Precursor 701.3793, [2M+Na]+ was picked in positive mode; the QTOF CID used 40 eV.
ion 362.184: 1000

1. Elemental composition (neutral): C20H25N3O2
2. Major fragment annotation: 362.184 C20H25N3NaO2+
